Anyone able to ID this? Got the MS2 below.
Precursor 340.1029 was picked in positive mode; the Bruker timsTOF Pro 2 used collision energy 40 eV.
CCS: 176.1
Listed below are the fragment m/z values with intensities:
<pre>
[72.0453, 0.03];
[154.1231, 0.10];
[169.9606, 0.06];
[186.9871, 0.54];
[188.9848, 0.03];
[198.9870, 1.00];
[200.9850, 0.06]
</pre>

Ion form [M+H]+; neutral M computed as 340.1029 - 1.0073 = 339.0956.
Elemental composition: C15H22BrN3O, +2.9 ppm, RDBE 6.
Observed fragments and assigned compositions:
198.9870 C7H8BrN2+, loss of C8H15NO
186.9871 C6H8BrN2+, loss of C9H15NO
169.9606 C6H5BrN+, loss of C9H18N2O
154.1231 C9H16NO+, loss of C6H7BrN2
72.0453 C3H6NO+, loss of C12H17BrN2
Substructure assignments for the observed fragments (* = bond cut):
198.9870 *CNc1ccc(Br)c(C)n1
186.9871 *Nc1ccc(Br)c(C)n1
169.9606 *c1ccc(Br)c(C)n1
154.1231 *CCC(=O)NC1CCCCC1
Confirmed: Cc1nc(NCCC(=O)NC2CCCCC2)ccc1Br (C15H22BrN3O).
